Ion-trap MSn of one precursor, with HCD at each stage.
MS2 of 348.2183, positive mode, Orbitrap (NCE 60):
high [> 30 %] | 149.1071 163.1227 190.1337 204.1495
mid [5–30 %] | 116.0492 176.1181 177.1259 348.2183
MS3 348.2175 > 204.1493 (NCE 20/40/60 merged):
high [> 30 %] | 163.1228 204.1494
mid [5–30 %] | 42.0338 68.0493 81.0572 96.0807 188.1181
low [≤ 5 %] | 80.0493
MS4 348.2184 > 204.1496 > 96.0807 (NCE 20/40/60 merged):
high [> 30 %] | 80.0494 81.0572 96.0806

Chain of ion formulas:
C21H26N5+ -(C9H8N2)-> C12H18N3+
Note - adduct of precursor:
[M+H]+
Which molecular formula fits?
C21H25N5
What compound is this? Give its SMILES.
Cc1nc(C2CC2)nc(N2CCN(Cc3ccc(C#N)cc3)CC2)c1C
